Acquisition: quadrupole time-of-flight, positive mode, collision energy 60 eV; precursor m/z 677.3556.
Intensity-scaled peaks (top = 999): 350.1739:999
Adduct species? [2M+Na]+. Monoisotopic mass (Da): 327.1834. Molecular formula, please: C20H25NO3.
